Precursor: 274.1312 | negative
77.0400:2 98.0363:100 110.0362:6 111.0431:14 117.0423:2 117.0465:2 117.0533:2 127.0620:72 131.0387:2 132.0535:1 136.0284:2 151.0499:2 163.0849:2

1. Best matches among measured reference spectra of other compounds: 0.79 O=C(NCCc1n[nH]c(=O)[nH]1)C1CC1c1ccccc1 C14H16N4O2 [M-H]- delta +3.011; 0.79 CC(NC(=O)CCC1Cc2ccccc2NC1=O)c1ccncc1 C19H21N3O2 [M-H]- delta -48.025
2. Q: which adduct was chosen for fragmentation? [M-H]-
3. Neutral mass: 275.1382
4. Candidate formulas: C13H17N5O2 (+0.9 ppm), C10H18FN5O3 (-3.2 ppm), C12H21NO6 (+5.8 ppm), C7H19F2N5O4 (-7.4 ppm); 12 CHNOPSFCl formulas within 10 ppm
5. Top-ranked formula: C13H17N5O2
6. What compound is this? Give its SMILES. O=C(NCc1n[nH]c(=O)n1C)NC(C)c1ccccc1
7. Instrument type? Bruker timsTOF Pro 2
8. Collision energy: 40 eV
9. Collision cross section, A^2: 166.9
